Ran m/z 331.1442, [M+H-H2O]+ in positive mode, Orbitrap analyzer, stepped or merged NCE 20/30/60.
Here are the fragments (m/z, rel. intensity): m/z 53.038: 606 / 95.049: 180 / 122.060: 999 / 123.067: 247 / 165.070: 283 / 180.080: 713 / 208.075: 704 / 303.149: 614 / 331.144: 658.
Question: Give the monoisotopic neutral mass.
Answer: 348.1474
Question: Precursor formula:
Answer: C21H19N2O2+
Question: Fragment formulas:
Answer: 303.149 C20H19N2O+, 122.060 C7H8NO+, 95.049 C6H7O+
Question: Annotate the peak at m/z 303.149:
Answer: C20H19N2O+
Question: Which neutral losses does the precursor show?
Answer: CO (carbon monoxide) to 303.149
Question: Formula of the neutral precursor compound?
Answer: C21H20N2O3
Question: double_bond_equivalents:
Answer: 13
Question: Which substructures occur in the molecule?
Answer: amide; benzene ring
Question: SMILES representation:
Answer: CCOc1cccc(C=NNC(=O)COc2ccc3ccccc3c2)c1
